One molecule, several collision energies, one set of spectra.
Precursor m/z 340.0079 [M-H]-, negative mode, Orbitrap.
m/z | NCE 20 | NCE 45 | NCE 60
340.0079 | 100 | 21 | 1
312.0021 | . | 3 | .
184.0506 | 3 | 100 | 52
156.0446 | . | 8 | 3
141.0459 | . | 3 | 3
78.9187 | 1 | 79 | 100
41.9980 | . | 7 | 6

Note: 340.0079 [C16H11BrN3O-] is the top peak at low CE, replaced by 78.9187 [Br-] once the energy is high.
Assigned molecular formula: C16H12BrN3O
2D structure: O=C(Nc1ccc(-c2ccn[nH]2)cc1)c1ccc(Br)cc1
